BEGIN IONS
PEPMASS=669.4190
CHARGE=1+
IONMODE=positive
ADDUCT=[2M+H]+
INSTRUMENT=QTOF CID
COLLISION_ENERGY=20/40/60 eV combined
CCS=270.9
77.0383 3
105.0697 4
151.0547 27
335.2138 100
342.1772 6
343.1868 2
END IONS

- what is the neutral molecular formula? C19H27FN2O2
- Groups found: amide, primary amine, benzene ring, piperidine, aryl fluoride
- Structural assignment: Cc1cc(C(=O)N2CCC(C3CC(N)CCO3)CC2)cc(C)c1F
- What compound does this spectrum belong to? 2-[1-(4-fluoro-3,5-dimethylbenzoyl)piperidin-4-yl]oxan-4-amine
